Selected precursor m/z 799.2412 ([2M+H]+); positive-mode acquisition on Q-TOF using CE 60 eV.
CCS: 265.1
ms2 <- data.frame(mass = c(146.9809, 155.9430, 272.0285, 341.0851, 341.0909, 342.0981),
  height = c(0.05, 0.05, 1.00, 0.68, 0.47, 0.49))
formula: C19H18FN5O2S
precursor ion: C38H37F2N10O4S2+
rdbe: 13
